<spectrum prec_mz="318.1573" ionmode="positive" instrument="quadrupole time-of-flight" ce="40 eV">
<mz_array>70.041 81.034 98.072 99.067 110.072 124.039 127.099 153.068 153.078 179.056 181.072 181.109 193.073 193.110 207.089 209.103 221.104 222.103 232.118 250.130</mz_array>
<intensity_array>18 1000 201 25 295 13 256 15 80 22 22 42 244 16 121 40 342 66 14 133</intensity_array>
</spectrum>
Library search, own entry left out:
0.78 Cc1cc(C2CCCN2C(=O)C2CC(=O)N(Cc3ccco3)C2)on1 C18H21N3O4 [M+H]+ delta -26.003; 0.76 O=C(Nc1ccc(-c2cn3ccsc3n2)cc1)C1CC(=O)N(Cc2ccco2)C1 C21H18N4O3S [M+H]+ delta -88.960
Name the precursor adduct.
[M+H]+
What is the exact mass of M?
317.1488
Candidate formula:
C15H19N5O3
Assign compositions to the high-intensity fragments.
221.104 C10H13N4O2+, 193.073 C8H9N4O2+, 127.099 C5H11N4+, 110.072 C5H8N3+, 81.034 C5H5O+
Loss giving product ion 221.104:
C5H7NO
What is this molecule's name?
N-[(4-ethyl-4H-1,2,4-triazol-3-yl)methyl]-1-[(furan-2-yl)methyl]-5-oxopyrrolidine-3-carboxamide
Canonical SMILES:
CCn1cnnc1CNC(=O)C1CC(=O)N(Cc2ccco2)C1
